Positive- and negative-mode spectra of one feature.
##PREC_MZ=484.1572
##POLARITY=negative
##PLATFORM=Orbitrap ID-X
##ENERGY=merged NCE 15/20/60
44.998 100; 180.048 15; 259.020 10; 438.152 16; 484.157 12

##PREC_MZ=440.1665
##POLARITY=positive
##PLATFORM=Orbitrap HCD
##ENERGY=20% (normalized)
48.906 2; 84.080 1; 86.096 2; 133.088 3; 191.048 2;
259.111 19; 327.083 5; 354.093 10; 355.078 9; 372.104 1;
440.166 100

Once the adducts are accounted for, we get 439.1590 from 484.1572 as [M+HCOO]-; 439.1592 from 440.1665 as [M+H]+.
{"formula": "C20H29N3O4S2", "fragments": "from the [M+HCOO]- precursor, 438.152 C20H28N3O4S2-, 259.020 C9H11N2O3S2-", "smiles": "O=C(NC1CCCC1)C1CCN(S(=O)(=O)c2cc(C(=O)N3CCCC3)cs2)CC1", "name": "N-CYCLOPENTYL-1-{[4-(PYRROLIDINE-1-CARBONYL)THIOPHEN-2-YL]SULFONYL}PIPERIDINE-4-CARBOXAMIDE"}
